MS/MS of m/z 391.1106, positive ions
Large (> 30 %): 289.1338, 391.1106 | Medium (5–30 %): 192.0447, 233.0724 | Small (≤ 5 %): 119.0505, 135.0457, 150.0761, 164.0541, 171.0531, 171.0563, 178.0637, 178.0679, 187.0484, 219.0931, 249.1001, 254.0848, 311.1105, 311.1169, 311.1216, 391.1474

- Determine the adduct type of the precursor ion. [M+Na]+
- State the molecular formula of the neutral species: C17H21FN2O4S
- What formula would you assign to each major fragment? 311.1105 C16H20FO3S+, 289.1338 C16H18FN2O2+, 233.0724 C12H10FN2O2+, 219.0931 C12H12FN2O+
- What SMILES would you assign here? CC(CS(C)(=O)=O)N(C(=O)c1cc2c(cc1F)NC(=O)CC2)C1CC1
- State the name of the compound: N-cyclopropyl-7-fluoro-N-(1-methanesulfonylpropan-2-yl)-2-oxo-1,2,3,4-tetrahydroquinoline-6-carboxamide
- Instrument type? Bruker timsTOF Pro 2
- Collision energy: stepped 20/40/60 eV
- Collision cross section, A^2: 188.9
